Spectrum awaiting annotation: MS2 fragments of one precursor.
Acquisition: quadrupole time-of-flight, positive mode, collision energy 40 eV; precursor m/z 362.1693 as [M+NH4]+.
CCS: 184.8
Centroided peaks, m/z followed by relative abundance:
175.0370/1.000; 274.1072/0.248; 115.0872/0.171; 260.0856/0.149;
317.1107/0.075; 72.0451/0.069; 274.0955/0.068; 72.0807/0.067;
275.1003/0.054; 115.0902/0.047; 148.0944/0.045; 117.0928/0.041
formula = C16H19F3N2O3
smiles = CC1CCC(C(N)=O)CN1C(=O)Cc1ccc(OC(F)(F)F)cc1
